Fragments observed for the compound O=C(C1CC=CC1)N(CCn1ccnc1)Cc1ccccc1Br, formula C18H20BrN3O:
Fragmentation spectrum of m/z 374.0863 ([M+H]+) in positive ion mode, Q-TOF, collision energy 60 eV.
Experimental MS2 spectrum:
168.9650: 100, 90.0466: 40, 89.0386: 14
